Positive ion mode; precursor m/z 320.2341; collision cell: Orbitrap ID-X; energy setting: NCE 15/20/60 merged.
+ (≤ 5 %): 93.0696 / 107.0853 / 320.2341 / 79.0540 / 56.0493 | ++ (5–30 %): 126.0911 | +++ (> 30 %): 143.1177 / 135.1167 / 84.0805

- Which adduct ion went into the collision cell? [M+H]+
- Mass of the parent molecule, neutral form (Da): 319.2260
- Formulas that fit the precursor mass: C15H30FN3O3 (-0.9 ppm), C16H34NO3P (-2.5 ppm), C18H29N3O2 (+2.7 ppm), C17H34ClNO2 (-3.1 ppm); 5 CHNOPSFCl formulas within 5 ppm
- Which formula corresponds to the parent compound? C18H29N3O2
- Formula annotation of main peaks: 143.1177 C7H15N2O+; 135.1167 C10H15+; 126.0911 C7H12NO+; 107.0853 C8H11+; 93.0696 C7H9+; 84.0805 C5H10N+; 79.0540 C6H7+
- Chemical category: Piperidines / N-acylpiperidines
- Report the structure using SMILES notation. N(C(=O)NC12CC3CC(CC(C3)C1)C2)C1CCN(C(C)=O)CC1
